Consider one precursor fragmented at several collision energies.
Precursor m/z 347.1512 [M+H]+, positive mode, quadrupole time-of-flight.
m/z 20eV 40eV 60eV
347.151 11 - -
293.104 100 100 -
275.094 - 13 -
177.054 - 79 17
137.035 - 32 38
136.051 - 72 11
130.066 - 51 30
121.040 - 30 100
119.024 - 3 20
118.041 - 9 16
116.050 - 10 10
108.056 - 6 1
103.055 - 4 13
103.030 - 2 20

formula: C20H18N4O2
smiles: N#Cc1ccc(CCc2nc(-c3ccc(OCC4CC4)nc3)no2)cc1
